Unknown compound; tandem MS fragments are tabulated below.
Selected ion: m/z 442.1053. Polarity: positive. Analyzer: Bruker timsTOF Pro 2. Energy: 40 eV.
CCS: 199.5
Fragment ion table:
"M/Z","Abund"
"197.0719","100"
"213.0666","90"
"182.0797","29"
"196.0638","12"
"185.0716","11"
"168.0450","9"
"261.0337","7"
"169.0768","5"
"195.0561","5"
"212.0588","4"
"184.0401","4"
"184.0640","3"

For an [M+H]+ ion, the uncharged species has mass 442.1053 - 1.0073 = 441.0980 Da.
Elemental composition C19H18F3N3O4S (+2.3 ppm, RDBE 11), picked from 276 formulas within 10 ppm.
Major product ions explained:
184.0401 C6H9F3NS+, loss of C13H10N2O4
182.0797 C7H11F3NO+, loss of C12H8N2O3S
Assign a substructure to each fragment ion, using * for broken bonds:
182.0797 *N1CCC(C(O)C(F)(F)F)CC1
The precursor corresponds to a C19H18F3N3O4S species with structure O=S(=O)(c1cnc2onc(-c3ccccc3)c2c1)N1CCC(C(O)C(F)(F)F)CC1.
